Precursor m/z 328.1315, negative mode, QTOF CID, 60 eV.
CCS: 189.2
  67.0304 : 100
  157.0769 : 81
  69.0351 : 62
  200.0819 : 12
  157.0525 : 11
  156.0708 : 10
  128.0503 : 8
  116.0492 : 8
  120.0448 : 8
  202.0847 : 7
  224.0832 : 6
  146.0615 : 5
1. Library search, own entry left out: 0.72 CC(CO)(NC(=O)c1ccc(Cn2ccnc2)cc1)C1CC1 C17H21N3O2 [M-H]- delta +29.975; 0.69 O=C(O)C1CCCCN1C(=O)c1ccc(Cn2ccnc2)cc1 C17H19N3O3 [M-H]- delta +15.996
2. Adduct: [M-H]-
3. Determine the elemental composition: C17H19N3O4
4. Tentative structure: c1cc(C(=O)N2CCC(O)(C(=O)O)CC2)ccc1Cn1cccn1
